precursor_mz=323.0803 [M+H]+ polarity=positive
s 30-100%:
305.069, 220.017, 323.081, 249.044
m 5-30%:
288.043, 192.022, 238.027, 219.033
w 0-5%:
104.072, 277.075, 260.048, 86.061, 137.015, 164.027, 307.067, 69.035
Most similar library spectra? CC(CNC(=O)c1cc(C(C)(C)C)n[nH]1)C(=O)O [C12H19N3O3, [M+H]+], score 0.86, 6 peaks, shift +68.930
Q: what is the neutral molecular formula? C15H15ClN2O4
Annotate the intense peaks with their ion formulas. 305.069 C15H14ClN2O3+; 288.043 C15H11ClNO3+; 277.075 C14H14ClN2O2+; 249.044 C12H10ClN2O2+; 220.017 C11H7ClNO2+; 219.033 C11H8ClN2O+; 192.022 C10H7ClNO+; 104.072 C4H10NO2+
Functional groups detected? carboxylic acid; amide; benzene ring; aryl chloride
Enter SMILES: CC(CNC(=O)Cc1coc(-c2ccc(Cl)cc2)n1)C(=O)O
Which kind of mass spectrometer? Bruker timsTOF Pro 2
Collision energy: 20 eV
CCS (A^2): 177.1
